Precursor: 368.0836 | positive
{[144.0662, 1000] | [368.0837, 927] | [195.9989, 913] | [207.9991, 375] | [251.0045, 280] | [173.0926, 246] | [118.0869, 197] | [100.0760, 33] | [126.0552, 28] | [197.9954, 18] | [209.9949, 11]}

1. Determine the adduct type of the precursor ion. [M+H]+
2. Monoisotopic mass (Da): 367.0757
3. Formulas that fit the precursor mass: C11H15F2N5O5S (+0.3 ppm), C9H17F4N5O2S2 (+0.9 ppm), C16H18ClN3O3S (+1.6 ppm), C11H19Cl2N7OS (+3.9 ppm), C10H20ClF2N3O5S (-4.6 ppm); 138 CHNOPSFCl formulas within 10 ppm
4. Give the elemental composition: C16H18ClN3O3S
5. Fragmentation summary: 251.0045 C11H8ClN2OS+; 207.9991 C10H7ClNS+; 195.9989 C9H7ClNS+; 173.0926 C7H13N2O3+; 144.0662 C6H10NO3+; 118.0869 C5H12NO2+; 100.0760 C5H10NO+
6. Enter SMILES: O=C(NCc1cnc(-c2ccc(Cl)cc2)s1)N1CC(O)CC1CO
7. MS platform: Bruker timsTOF Pro 2
8. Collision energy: 20 eV
9. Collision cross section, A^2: 190.9
